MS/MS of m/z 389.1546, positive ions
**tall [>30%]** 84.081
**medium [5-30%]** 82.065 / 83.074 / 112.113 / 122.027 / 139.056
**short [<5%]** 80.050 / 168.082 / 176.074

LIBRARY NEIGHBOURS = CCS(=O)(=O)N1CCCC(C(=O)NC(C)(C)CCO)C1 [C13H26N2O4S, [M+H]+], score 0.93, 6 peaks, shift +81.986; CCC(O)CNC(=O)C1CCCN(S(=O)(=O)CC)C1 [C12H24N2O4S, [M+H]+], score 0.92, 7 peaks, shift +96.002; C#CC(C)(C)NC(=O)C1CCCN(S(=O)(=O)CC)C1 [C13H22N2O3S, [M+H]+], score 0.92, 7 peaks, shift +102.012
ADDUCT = [M+H]+
CANDIDATE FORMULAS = C17H25FN2O5S (+1.3 ppm), C18H26F2N2OS2 (+4.8 ppm), C23H20F4O (+5.9 ppm), C16H17F5N6 (+9.9 ppm); 127 CHNOPSFCl formulas within 10 ppm
FORMULA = C17H25FN2O5S
FRAGMENTS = 139.056 C8H8FO+, 122.027 C3H8NO2S+, 112.113 C7H14N+, 84.081 C5H10N+, 82.065 C5H8N+
DIAGNOSTIC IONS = 84.081 = tetrahydropyridinium (piperidine type)
NAME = 2-{[1-(ethanesulfonyl)piperidin-4-yl][2-(2-fluorophenoxy)ethyl]amino}acetic acid
SMILES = CCS(=O)(=O)N1CCC(N(CCOc2ccccc2F)CC(=O)O)CC1
INSTRUMENT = Bruker timsTOF Pro 2
COLLISION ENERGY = 60 eV
CCS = 188.8
